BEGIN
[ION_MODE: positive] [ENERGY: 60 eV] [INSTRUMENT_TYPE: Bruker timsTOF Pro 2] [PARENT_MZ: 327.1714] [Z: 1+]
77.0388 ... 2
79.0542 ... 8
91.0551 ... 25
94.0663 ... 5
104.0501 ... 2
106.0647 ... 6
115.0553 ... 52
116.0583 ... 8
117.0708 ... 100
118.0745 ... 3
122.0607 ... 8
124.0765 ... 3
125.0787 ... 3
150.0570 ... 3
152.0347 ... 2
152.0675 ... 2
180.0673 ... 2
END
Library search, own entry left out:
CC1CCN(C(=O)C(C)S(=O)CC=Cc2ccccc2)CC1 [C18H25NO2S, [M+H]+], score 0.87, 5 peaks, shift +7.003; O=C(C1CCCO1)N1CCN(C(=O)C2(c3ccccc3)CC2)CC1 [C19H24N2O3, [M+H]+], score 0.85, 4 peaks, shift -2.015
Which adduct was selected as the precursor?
[M+H]+
Neutral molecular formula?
C19H22N2O3
Major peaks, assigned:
117.0708 C9H9+; 115.0553 C9H7+; 91.0551 C7H7+
Neutral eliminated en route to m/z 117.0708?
C10H14N2O3
How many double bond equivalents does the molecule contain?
10
What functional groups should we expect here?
amide, benzene ring
Write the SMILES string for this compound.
CN(C(=O)c1coc(C2CCOCC2)n1)C1CCc2ccccc21
